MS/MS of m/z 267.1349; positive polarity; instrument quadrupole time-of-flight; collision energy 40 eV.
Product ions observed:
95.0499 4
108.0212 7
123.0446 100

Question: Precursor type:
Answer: [M+H]+
Question: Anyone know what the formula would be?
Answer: C13H18N2O4
Question: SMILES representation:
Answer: C(=O)(c1ccoc1CC)N1CCCC(O)(C(N)=O)C1
